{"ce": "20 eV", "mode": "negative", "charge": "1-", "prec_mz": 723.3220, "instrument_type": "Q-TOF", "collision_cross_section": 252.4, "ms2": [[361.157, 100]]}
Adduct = [2M-H]-
Formula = C19H23FN2O4
